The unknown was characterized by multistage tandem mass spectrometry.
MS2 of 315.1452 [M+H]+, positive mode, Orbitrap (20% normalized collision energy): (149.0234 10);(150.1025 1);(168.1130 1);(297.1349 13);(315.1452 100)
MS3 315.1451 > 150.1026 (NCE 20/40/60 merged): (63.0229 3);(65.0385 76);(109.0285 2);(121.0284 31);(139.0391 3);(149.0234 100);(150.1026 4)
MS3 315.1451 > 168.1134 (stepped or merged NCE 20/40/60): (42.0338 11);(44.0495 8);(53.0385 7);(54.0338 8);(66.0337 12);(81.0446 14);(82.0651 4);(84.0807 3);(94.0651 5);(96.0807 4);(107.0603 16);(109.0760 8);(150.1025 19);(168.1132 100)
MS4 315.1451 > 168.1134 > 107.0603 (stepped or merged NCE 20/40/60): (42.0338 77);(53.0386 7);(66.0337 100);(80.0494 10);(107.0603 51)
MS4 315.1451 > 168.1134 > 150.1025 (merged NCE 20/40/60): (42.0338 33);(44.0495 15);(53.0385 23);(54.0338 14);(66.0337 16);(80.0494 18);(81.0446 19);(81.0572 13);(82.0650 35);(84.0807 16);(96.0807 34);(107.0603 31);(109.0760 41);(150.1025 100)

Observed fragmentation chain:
C16H19N4O3+ -(C8H7NO3)-> C8H12N3+
formula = C16H18N4O3
smiles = Cc1cc(N(C)C)nc(CNC(=O)c2ccc3c(c2)OCO3)n1
